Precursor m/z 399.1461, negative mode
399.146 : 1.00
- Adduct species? [M-H]-
- Which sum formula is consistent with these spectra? C23H20N4O3
- Ion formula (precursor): C23H19N4O3-
- Unsaturation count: 16
- Instrument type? Orbitrap ID-X
- Collision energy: NCE 20%
